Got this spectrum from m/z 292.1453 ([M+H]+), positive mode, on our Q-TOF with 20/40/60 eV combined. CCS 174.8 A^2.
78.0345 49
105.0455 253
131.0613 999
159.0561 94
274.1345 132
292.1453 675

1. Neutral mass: 291.1372
2. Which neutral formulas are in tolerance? C12H22ClF4N (+1.1 ppm), C18H17N3O (+3.0 ppm), C10H18F5N3O (+3.5 ppm), C8H15F2N9O (+4.3 ppm); 20 CHNOPSFCl formulas within 10 ppm
3. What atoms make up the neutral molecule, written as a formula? C18H17N3O
4. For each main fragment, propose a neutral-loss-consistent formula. 274.1345 C18H16N3+; 159.0561 C9H7N2O+; 131.0613 C8H7N2+
5. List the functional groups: amide, benzene ring, pyridine, imidazole
6. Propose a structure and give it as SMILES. c1(CC(=O)Nc2ccc3c(c2)CCC3)cn2ccccc2n1
7. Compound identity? N-(2,3-dihydro-1H-inden-5-yl)-2-{imidazo[1,2-a]pyridin-2-yl}acetamide
